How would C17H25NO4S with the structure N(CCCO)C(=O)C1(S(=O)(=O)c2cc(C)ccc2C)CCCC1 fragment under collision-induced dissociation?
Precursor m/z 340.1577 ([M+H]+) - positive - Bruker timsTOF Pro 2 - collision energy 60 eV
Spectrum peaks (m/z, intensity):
65.0386 8 C5H5+
67.0545 31 C5H7+
68.0623 14 C5H8+
76.0759 9 C3H10NO+
77.0390 6 C6H5+
79.0542 8 C6H7+
84.0442 5 C4H6NO+
91.0546 100 C7H7+
95.0496 88 C6H7O+
103.0553 5 C8H7+
105.0702 25 C8H9+
119.0865 4
123.0264 5 C7H7S+
125.0427 10 C7H9S+
125.0841 17 C7H11NO+
133.0653 7 C9H9O+
151.0212 10 C8H7OS+
152.1076 7 C9H14NO+
CCS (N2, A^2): 175.5
